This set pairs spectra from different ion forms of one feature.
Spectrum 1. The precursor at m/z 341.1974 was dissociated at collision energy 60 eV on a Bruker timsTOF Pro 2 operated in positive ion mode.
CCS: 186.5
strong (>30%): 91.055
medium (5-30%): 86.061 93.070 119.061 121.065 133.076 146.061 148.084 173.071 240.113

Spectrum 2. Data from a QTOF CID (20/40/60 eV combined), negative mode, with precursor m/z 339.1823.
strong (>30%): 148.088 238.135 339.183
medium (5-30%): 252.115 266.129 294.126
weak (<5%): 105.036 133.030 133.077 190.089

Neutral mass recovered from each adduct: 340.1901 from 341.1974 as [M+H]+, 340.1896 from 339.1823 as [M-H]-.
Elemental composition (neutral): C19H24N4O2. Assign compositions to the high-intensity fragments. from the [M-H]- precursor, 294.126 C17H16N3O2-; 266.129 C16H16N3O-; 252.115 C15H14N3O-; 238.135 C15H16N3-; 148.088 C8H10N3-. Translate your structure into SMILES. CN(C)C(=O)COc1ccccc1CNc1ccnc(C2(C)CC2)n1.
